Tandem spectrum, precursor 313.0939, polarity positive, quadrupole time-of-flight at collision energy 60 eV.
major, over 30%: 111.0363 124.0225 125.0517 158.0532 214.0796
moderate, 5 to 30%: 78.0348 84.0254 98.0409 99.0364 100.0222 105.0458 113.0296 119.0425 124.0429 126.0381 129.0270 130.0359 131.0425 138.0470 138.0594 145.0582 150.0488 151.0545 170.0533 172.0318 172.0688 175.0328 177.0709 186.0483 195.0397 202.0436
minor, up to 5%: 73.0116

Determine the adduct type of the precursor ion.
[M+H]+
Empirical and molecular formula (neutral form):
C13H14F2N4OS
Give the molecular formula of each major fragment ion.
214.0796 C9H10F2N3O+, 202.0436 C10H8N3S+, 186.0483 C7H6F2N3O+, 172.0688 C7H8F2N3+, 170.0533 C7H6F2N3+, 158.0532 C6H6F2N3+, 131.0425 C5H5F2N2+, 129.0270 C5H3F2N2+
Q: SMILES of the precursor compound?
c1c(C(F)F)ncnc1N1CCOC(c2nc(C)cs2)C1
